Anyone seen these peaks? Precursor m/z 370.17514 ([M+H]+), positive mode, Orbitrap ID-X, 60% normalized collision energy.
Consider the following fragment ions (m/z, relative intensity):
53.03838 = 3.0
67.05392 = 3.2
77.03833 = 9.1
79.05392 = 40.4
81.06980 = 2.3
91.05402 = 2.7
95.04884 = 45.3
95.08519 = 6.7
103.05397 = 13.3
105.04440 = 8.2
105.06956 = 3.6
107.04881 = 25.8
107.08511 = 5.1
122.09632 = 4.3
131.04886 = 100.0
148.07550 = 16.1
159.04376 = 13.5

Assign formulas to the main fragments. 159.04376 C10H7O2+; 148.07550 C9H10NO+; 131.04886 C9H7O+; 107.04881 C7H7O+; 103.05397 C8H7+; 95.04884 C6H7O+; 79.05392 C6H7+; 77.03833 C6H5+. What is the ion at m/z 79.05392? C6H7+. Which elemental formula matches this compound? C20H23N3O4. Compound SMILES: N#CC1(CCCN2C(=O)NC3(CCOc4ccccc43)C2=O)CCOCC1.
